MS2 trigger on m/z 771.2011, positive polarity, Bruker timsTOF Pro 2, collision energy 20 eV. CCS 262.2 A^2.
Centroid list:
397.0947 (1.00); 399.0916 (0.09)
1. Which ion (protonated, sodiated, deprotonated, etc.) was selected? [2M+Na]+
2. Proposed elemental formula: C17H18N4O4S
